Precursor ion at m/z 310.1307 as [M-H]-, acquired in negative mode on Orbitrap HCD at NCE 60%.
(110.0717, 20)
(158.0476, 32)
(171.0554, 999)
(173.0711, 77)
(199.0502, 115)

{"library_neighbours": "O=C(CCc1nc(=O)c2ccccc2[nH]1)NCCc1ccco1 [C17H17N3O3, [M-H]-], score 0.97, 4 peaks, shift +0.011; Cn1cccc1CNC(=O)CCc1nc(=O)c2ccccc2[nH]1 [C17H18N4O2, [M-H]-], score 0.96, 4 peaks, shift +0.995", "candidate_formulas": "C8H18F5N5O2 (-0.3 ppm), C16H17N5O2 (-0.8 ppm), C13H26FNO2S2 (-3.0 ppm), C13H23F2NO3S (+4.2 ppm); 14 CHNOPSFCl formulas within 5 ppm", "formula": "C16H17N5O2", "precursor_ion": "C16H16N5O2-", "smiles": "Cc1n[nH]c(C)c1NC(=O)CCc1nc(=O)c2ccccc2[nH]1"}
